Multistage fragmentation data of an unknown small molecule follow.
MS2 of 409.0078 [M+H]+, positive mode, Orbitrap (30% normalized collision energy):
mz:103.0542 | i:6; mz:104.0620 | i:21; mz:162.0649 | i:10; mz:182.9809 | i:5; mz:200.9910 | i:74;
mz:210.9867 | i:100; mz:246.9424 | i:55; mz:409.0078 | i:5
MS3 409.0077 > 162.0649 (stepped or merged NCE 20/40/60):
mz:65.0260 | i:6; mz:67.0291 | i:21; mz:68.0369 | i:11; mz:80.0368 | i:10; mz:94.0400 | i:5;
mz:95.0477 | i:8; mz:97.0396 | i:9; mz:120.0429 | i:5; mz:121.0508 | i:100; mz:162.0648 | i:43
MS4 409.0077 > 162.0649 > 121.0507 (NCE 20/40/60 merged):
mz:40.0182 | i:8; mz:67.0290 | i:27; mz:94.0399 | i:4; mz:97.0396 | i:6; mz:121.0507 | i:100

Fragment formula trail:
C14H14BrN6O2S+ -(C8H8BrO2S)-> C6H6N6+ -(CHN2)-> C5H5N4+
Determine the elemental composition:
C14H13BrN6O2S
Report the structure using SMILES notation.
c1c(S(=O)(=O)Nc2ncnn2-c2ncccn2)ccc(Br)c1CC
